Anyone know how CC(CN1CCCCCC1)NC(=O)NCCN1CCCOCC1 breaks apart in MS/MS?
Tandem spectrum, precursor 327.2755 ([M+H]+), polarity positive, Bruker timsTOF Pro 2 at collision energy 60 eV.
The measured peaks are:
140.1440 | 100 / 113.0719 | 59 / 143.0823 | 52 / 128.1078 | 41 / 127.0872 | 33 / 183.1499 | 30 / 86.0973 | 29 / 100.0762 | 20 / 99.0559 | 18 / 171.1134 | 14 / 101.0719 | 12 / 84.0815 | 9 / 72.0815 | 7 / 70.0663 | 6 / 98.0973 | 5 / 112.1128 | 4
